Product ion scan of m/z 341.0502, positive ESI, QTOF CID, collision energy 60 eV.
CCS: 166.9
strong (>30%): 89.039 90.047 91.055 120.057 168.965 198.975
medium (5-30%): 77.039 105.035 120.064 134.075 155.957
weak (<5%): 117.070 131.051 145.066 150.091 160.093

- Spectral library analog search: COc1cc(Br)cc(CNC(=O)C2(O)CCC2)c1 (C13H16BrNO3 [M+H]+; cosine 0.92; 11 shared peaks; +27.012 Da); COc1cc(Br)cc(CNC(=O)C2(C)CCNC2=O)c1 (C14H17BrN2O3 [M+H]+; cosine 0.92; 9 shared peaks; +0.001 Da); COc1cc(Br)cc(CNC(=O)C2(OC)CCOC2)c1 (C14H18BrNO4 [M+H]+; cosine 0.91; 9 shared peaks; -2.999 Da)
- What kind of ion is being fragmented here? [M+H]+
- State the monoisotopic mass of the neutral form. 340.0423
- Molecular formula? C14H17BrN2O3
- Assigned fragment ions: 198.975 C8H8BrO+; 91.055 C7H7+; 90.047 C7H6+
- Which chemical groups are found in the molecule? amide; lactam; methoxy; benzene ring; aryl bromide
- SMILES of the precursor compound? COc1cc(Br)cc(CNC(=O)C2CCC(=O)NC2)c1
